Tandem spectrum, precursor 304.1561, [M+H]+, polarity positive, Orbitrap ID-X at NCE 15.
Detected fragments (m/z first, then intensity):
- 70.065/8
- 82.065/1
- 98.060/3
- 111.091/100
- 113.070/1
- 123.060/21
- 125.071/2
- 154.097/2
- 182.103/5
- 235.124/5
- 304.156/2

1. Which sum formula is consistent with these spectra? C15H18FN5O
2. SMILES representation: CC(NC(=O)C1CCNc2c1nnn2C)c1ccc(F)cc1
